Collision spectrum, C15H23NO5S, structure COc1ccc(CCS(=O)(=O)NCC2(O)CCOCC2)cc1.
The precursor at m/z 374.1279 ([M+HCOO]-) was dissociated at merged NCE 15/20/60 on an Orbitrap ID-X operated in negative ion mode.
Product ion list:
# +++ [30-100%]
61.9879 130.0873 [C6H12NO2-] 328.1203
# ++ [5-30%]
44.9977 72.0452 [C3H6NO-] 75.9858 [CH2NOS-] 194.0487 [C6H12NO4S-]
